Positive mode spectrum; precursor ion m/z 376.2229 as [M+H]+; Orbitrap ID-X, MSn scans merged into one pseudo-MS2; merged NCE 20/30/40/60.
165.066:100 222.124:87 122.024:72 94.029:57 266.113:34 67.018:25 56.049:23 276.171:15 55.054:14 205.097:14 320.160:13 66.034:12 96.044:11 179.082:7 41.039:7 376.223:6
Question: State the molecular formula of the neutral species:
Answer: C20H29N3O4
Question: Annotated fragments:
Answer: 222.124 C11H16N3O2+; 165.066 C8H9N2O2+; 122.024 C6H4NO2+
Question: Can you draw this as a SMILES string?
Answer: CC1CN(C(=O)OC(C)(C)C)CCN1C(=O)c1ccnc(OCC2CC2)c1
